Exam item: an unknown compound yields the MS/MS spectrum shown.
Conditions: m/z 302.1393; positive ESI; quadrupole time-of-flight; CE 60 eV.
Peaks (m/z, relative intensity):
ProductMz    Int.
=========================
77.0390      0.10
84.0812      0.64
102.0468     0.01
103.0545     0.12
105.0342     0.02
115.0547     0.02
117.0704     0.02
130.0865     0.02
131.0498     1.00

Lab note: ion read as [M+H]+, so M = 302.1393 - 1.0073 = 301.1320 Da.
Mass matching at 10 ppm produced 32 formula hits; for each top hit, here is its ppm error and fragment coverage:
C10H19N7O2S -0.2 ppm, 100%
C17H19NO4 +2.0 ppm, 100%
C11H20N5O3P +5.5 ppm, 100%
C10H16FN7O3 +7.2 ppm, 100%
C12H17F2N5O2 -10.0 ppm, 100%
Result: C17H19NO4 (+2.0 ppm, RDBE 9). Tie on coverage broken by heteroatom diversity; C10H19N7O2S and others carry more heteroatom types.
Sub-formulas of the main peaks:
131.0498 C9H7O+, loss of C8H13NO3
103.0545 C8H7+, loss of C9H13NO4
84.0812 C5H10N+, loss of C12H10O4; tetrahydropyridinium (piperidine type)
77.0390 C6H5+, loss of C11H15NO4; phenyl
Interpreted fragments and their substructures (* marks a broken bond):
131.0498 *Cc1cc2ccccc2o1
84.0812 *C1CCCCN1*
The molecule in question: 1-[3-(1-benzofuran-2-yl)propanoyl]piperidine-2-carboxylic acid (C17H19NO4), SMILES O=C(O)C1CCCCN1C(=O)CCc1cc2ccccc2o1.
